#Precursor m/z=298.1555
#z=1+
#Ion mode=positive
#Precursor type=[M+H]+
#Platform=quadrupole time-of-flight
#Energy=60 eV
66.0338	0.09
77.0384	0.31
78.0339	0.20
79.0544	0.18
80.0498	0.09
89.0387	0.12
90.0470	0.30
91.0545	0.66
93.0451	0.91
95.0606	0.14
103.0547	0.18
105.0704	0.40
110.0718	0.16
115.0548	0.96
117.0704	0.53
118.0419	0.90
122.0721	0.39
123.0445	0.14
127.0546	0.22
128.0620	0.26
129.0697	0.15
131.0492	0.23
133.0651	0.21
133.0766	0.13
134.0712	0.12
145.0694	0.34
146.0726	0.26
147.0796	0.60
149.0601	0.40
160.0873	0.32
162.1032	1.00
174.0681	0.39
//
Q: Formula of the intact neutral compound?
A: C17H19N3O2
Q: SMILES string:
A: Cc1ccnc(N2CCCC2c2ccc3c(c2)OCCO3)n1
